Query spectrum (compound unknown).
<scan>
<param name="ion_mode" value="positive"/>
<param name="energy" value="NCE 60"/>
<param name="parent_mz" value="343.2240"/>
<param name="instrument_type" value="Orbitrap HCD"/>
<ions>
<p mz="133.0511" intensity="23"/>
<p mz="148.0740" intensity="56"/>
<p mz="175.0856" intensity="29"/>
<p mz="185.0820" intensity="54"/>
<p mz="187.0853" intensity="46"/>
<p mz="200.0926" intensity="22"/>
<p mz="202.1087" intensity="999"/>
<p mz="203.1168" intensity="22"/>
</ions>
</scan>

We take [M+H]+, so the intact neutral weighs 343.2240 - 1.0073 = 342.2167 Da.
Formula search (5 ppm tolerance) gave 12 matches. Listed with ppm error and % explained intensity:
C18H26N6O -0.3 ppm, 100%
C14H31FN2O6 +0.3 ppm, 6%
C10H30N8O3S +1.7 ppm, 5%
C13H26F4N6 +3.6 ppm, 8%
C15H27FN6O2 -3.6 ppm, 4%
The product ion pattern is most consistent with C18H26N6O (mass error -0.3 ppm, RDBE 9).
Candidate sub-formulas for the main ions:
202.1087 C10H12N5+, loss of C8H15NO
187.0853 C9H9N5+, loss of C9H18NO
185.0820 C10H9N4+, loss of C8H18N2O
Solution: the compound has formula C18H26N6O and SMILES Cn1cnc2c(N3CCCC3C(=O)NCC3CCCCC3)ncnc21.
